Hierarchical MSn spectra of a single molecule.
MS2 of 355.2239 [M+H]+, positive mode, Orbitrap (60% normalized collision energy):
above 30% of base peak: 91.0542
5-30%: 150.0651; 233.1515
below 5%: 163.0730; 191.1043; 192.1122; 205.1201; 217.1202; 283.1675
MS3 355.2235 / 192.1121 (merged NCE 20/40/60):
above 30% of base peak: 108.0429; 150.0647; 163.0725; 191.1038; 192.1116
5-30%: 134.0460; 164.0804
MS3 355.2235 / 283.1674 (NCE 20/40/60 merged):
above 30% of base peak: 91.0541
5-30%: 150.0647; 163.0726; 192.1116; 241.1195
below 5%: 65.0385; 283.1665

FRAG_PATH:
C19H27N6O+, minus C4H8O gives C15H19N6+
1. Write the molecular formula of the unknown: C19H26N6O
2. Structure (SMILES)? CCCn1cnc2c(NCc3ccccc3)nc(NC(CC)CO)nc21
3. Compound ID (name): Ca2+ channel agonist 1
